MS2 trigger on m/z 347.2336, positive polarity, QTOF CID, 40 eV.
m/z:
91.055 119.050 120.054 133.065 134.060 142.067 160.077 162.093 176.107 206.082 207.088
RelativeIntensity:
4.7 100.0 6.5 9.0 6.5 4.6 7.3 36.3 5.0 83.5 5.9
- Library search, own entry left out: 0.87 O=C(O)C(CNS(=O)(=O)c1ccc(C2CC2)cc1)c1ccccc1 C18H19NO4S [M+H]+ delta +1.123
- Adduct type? [M+H]+
- Give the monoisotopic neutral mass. 346.2256
- Which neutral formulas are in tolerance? C20H30N2O3 (+2.0 ppm), C10H28F2N8O3 (+3.1 ppm), C15H28F2N6O (-8.5 ppm); 20 CHNOPSFCl formulas within 10 ppm
- Which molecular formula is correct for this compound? C20H30N2O3
- Please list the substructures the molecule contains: amide, benzene ring
- SMILES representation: CC(OC1CCCCCC1)C(=O)NCc1cccc(C(=O)N(C)C)c1
